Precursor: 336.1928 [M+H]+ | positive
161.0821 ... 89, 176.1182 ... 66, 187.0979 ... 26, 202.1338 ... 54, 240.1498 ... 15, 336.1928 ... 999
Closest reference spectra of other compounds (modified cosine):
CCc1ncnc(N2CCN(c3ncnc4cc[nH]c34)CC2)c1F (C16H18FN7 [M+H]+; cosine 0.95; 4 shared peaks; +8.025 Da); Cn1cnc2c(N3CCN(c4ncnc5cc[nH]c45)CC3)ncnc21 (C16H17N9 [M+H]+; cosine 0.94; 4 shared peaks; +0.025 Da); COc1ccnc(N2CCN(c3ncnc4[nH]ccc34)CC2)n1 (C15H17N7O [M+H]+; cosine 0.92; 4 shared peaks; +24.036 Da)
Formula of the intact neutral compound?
C18H21N7
functional_groups:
piperazine, pyrimidine
Best-matching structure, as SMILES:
c1nc(C2CCC2)cc(N2CCN(c3ncnc4cc[nH]c34)CC2)n1
Instrument:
Orbitrap ID-X
Which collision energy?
20% (normalized)
